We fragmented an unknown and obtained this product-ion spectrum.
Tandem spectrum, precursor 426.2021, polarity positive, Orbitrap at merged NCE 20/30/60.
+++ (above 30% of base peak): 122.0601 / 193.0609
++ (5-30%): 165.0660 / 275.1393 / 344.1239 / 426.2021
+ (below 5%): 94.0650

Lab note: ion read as [M+H]+, so M = 426.2021 - 1.0073 = 425.1948 Da.
For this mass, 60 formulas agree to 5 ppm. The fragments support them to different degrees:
C21H29F2N3O2S -0.1 ppm, 100%
C23H27N3O5 -0.6 ppm, 100%
C18H28ClN7O3 +1.4 ppm, 100%
C17H28N7O4P +1.8 ppm, 100%
C16H27N9O3S -2.2 ppm, 90%
Tied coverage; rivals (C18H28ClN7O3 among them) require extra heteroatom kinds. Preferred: C23H27N3O5, -0.6 ppm, RDBE 12.
Top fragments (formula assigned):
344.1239 C17H18N3O5+, loss of C6H10
275.1393 C15H19N2O3+, loss of C8H9NO2
193.0609 C9H9N2O3+, loss of C14H19NO2
165.0660 C8H9N2O2+, loss of C15H19NO3
122.0601 C7H8NO+, loss of C16H20N2O4
These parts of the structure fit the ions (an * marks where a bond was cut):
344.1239 *n1c(=O)c2c(n(CC(=O)Nc3ccc4c(c3)OCCO4)c1=O)CCC2
275.1393 *C(=O)Cn1c2c(c(=O)n(C3CCCCC3)c1=O)CCC2
193.0609 *C(=O)Cn1c2c(c(=O)n(*)c1=O)CCC2
165.0660 *Cn1c2c(c(=O)n(*)c1=O)CCC2
In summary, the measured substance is O=C(Cn1c2c(c(=O)n(C3CCCCC3)c1=O)CCC2)Nc1ccc2c(c1)OCCO2, of composition C23H27N3O5.
